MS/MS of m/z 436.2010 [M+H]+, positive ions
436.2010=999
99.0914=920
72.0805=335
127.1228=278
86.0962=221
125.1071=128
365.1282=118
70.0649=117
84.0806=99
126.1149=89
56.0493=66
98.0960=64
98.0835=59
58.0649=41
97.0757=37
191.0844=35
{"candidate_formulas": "C20H29N5O4S (-0.7 ppm), C15H29F4N5O3S (+2.3 ppm), C19H27FN7O2P (-2.4 ppm); 77 CHNOPSFCl formulas within 5 ppm", "formula": "C20H29N5O4S", "smiles": "CCCN1CCN(S(=O)(=O)c2cc(-c3[nH]ncc3C(=O)N3CCCC3)oc2C)CC1", "name": "1-({2-METHYL-5-[4-(PYRROLIDINE-1-CARBONYL)-1H-PYRAZOL-5-YL]FURAN-3-YL}SULFONYL)-4-PROPYLPIPERAZINE", "instrument": "Orbitrap ID-X", "collision_energy": "merged NCE 20/45/60"}
